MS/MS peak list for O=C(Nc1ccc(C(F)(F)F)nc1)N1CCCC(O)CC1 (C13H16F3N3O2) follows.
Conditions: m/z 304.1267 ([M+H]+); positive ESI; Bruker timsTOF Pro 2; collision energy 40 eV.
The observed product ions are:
189.028 999
169.022 968
98.098 69
88.040 29
141.028 24
Ion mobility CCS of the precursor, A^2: 167.9
